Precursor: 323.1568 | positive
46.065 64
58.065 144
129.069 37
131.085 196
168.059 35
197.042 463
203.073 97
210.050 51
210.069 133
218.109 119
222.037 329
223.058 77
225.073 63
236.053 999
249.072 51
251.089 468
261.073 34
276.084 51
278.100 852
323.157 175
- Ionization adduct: [M+H]+
- Identify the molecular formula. C20H22N2S
- Can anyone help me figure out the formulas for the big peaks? 278.100 C18H16NS+, 251.089 C17H15S+, 236.053 C15H10NS+, 222.037 C14H8NS+, 197.042 C13H9S+
- Give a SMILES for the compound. CN(C)CCCC1c2ccccc2Sc2ccccc2C1C#N
- Instrument: Orbitrap ID-X
- Collision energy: NCE 45
